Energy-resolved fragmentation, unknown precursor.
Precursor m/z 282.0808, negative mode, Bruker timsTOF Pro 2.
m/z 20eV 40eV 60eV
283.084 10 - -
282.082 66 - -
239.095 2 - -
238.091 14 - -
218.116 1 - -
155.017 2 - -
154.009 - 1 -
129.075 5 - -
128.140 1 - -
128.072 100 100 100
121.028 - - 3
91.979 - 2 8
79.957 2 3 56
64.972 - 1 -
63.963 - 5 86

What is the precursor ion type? [M-H]-. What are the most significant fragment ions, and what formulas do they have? 238.091 C12H16NO2S-; 128.072 C6H10NO2-; 79.957 O3S-; 63.963 O2S-. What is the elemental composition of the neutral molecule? C13H17NO4S. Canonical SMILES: O=C(O)C1CCN(S(=O)(=O)Cc2ccccc2)CC1.
